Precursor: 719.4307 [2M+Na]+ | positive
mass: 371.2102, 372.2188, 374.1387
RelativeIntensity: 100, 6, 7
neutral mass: 348.2202
formula: C23H28N2O
precursor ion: C46H56N4NaO2+
instrument: Bruker timsTOF Pro 2
collision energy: 20 eV
